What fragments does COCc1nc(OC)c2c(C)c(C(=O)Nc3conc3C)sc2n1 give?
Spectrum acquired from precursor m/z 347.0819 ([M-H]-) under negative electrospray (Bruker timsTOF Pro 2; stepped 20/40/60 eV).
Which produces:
**HIGH [>30%]** 291.033, 208.031, 223.055, 162.997, 306.055, 347.081, 236.026, 262.065
Collision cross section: 184.2
